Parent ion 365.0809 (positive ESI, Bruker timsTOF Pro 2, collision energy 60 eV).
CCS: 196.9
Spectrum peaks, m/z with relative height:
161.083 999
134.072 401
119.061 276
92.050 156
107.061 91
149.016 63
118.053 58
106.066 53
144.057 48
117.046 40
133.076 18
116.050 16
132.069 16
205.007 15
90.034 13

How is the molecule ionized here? [M+H]+. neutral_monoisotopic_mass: 364.0727. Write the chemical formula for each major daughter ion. 149.016 C9H6Cl+, 92.050 C6H6N+. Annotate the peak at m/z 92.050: C6H6N+. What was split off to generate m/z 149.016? C10H8N4O2. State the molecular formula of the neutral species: C19H13ClN4O2. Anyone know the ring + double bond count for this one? 15. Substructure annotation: amide; phenol; benzene ring; aryl chloride. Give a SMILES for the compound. c1ccc(-c2nnc[nH]2)cc1NC(=O)c1cc(Cl)c2ccccc2c1O. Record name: 4-chloro-1-hydroxy-N-[3-(4H-1,2,4-triazol-3-yl)phenyl]naphthalene-2-carboxamide.
